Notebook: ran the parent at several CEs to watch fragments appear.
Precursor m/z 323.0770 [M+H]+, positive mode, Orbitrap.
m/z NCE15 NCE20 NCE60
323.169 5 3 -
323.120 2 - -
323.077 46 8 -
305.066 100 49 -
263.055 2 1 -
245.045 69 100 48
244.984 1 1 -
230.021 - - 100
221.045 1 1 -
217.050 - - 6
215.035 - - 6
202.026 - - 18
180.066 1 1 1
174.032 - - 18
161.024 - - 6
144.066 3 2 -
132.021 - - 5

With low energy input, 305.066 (C15H13O7+) is the prominent product ion; with high energy input, 230.021 (C12H6O5+) is.
{"fragments": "305.066 C15H13O7+; 245.045 C13H9O5+; 230.021 C12H6O5+; 202.026 C11H6O4+; 174.032 C10H6O3+", "formula": "C15H14O8", "smiles": "COC(=O)c1c(O)c(O)cc2oc3c(c(=O)c12)COC(C)(O)C3"}
